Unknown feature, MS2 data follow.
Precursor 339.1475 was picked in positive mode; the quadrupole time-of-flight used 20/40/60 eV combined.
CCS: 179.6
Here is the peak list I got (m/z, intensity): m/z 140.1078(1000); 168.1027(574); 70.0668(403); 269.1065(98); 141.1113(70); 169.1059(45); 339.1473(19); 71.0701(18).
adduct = [M+H]+
formula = C17H23ClN2O3
smiles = O=C(NCCOc1ccc(Cl)cc1)C1CCCN1C(=O)C(C)C
